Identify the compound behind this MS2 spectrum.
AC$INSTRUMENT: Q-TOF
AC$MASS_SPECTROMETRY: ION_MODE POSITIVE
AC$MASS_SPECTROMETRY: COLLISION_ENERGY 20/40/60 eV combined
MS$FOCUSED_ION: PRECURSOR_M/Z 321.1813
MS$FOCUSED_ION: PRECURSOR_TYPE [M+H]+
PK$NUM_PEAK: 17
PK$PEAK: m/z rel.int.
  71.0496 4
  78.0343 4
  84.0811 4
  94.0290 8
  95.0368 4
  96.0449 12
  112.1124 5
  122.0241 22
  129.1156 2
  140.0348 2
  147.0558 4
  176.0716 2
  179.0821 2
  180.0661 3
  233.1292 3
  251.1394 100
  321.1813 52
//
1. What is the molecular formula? C17H24N2O4
2. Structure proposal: C1N(C(=O)c2ccnc(OC3CCOC3)c2)CCCOC1(C)C
